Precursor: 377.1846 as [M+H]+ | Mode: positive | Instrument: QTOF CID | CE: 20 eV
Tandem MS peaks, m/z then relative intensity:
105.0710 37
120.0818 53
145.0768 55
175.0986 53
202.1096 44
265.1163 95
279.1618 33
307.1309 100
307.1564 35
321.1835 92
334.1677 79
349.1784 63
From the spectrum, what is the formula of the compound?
C19H20N8O
Which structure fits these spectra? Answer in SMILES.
CC(C)n1ncc2cc(NC(=O)C(Cc3ccccc3)n3cnnn3)cnc21
